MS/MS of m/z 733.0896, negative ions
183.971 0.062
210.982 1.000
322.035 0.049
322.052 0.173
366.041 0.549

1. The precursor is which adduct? [2M-H]-
2. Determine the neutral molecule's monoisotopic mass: 367.0490
3. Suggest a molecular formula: C16H15Cl2N3O3
4. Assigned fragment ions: 322.052 C15H14Cl2N3O-, 210.982 C9H5Cl2N2-
5. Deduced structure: CC1(C(=O)O)CCN(C(=O)c2ccn(-c3ccc(Cl)c(Cl)c3)n2)C1
6. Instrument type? Bruker timsTOF Pro 2
7. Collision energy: 60 eV
8. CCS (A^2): 245.4
